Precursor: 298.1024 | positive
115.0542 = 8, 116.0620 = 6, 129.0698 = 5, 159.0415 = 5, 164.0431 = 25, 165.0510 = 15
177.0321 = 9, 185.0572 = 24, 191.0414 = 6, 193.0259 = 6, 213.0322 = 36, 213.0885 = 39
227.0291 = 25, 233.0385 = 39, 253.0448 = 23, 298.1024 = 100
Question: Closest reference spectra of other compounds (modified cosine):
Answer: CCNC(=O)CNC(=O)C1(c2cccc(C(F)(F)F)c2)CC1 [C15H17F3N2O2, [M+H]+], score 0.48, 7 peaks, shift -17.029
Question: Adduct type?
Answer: [M+H]+
Question: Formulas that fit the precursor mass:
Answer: C13H13F6N (-0.3 ppm), C15H20ClNOS (-1.0 ppm), C10H17F2N3O3S (-2.5 ppm), C12H15N3O6 (-3.2 ppm), C8H17ClFN7S (+4.2 ppm); 17 CHNOPSFCl formulas within 5 ppm
Question: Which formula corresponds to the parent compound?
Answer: C13H13F6N
Question: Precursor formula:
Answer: C13H14F6N+
Question: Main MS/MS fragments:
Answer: 233.0385 C11H6F5+; 213.0885 C12H12F3+; 213.0322 C11H5F4+
Question: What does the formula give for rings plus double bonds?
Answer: 5
Question: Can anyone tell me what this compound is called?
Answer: (2S)-2-[3,5-bis(trifluoromethyl)phenyl]piperidine
Question: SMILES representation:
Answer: FC(F)(F)c1cc(C2CCCCN2)cc(C(F)(F)F)c1
Question: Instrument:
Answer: Orbitrap ID-X, MSn scans merged into one pseudo-MS2
Question: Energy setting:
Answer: merged NCE 20/40/45/60
